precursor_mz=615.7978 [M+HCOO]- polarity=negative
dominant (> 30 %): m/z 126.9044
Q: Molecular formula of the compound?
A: C11H12I3NO2
Q: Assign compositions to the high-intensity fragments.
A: 126.9044 I-
Q: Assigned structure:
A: CCC(Cc1c(I)cc(I)c(N)c1I)C(=O)O
Q: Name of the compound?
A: Iopanoic acid
Q: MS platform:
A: Orbitrap ID-X
Q: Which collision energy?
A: NCE 15%
